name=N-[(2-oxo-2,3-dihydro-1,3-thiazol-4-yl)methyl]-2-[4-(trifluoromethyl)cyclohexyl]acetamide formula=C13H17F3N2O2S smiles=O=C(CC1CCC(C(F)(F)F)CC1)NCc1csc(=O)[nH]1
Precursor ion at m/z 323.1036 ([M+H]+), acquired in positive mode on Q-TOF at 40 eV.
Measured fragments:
- 70.030	56 <C3H4NO+>
- 97.045	35 <C6H6F+>
- 105.071	70
- 114.001	999
- 125.077	223
- 131.028	72
- 145.083	284 <C8H11F2+>
- 165.090	66 <C8H12F3+>
